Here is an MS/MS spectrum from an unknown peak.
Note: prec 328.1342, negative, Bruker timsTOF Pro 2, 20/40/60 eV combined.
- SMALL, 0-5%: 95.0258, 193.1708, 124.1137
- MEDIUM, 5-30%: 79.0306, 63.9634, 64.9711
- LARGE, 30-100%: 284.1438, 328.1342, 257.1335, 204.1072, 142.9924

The [M-H]- assignment implies a neutral mass of 328.1342 + 1.0073 = 329.1415 Da.
For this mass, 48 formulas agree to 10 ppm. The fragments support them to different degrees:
C13H21FN5O2P -0.6 ppm, 94%
C12H17F2N7O2 +0.9 ppm, 78%
C14H23N3O4S +1.7 ppm, 97%
C13H21FN5O2P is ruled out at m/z 64.9711, a fragment that C14H23N3O4S explains as HO2S-.
The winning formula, C14H23N3O4S, shows a +1.7 ppm deviation and RDBE 5.
Major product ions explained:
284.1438 C13H22N3O2S-, loss of carbon dioxide (CO2)
204.1072 C9H18NO2S-, loss of C5H4N2O2
142.9924 C4H3N2O2S-, loss of C10H19NO2
79.0306 C4H3N2-, loss of C10H19NO4S
64.9711 HO2S-, loss of C14H21N3O2
63.9634 O2S-, loss of C14H22N3O2
Compound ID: 2-{4-[(2,2,5,5-tetramethylpiperidin-1-yl)sulfonyl]-1H-pyrazol-1-yl}acetic acid; molecular formula C14H23N3O4S; SMILES CC1(C)CCC(C)(C)N(S(=O)(=O)c2cnn(CC(=O)O)c2)C1
